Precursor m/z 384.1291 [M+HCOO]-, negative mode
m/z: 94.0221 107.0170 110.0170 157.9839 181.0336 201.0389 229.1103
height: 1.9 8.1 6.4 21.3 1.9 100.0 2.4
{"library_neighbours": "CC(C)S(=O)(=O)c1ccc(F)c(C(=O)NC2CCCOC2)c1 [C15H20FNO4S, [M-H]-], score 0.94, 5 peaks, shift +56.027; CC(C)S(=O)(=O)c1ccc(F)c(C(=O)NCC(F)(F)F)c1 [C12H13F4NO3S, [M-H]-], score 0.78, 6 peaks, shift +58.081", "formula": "C17H22FNO3S", "precursor_ion": "C18H23FNO5S-", "fragments": "201.0389 C9H10FO2S-; 157.9839 C6H3FO2S-; 107.0170 C3H7O2S-", "groups": "amide; sulfone; benzene ring; aryl fluoride", "name": "N-[(cyclohex-3-en-1-yl)methyl]-2-fluoro-5-(propane-2-sulfonyl)benzamide", "smiles": "CC(C)S(=O)(=O)c1ccc(F)c(C(=O)NCC2CC=CCC2)c1", "instrument": "Bruker timsTOF Pro 2", "collision_energy": "40 eV", "ccs": "188.2"}
